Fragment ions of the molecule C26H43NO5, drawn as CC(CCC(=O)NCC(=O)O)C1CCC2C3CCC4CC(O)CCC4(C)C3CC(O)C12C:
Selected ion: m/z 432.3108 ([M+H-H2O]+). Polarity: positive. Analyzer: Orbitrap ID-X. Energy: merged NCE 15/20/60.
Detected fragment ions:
mz,intensity,formula
55.0541,24,C4H7+
69.0333,98,C4H5O+
83.0490,44,C5H7O+
85.0282,34,C4H5O2+
91.0541,66,C7H7+
105.0697,26,C8H9+
107.0853,337,C8H11+
109.0646,21,C7H9O+
119.0854,999,C9H11+
129.0546,31,C6H9O3+
133.0649,23,
135.0804,266,C9H11O+
147.0653,44,
281.1395,61,
414.3015,34,C26H40NO3+
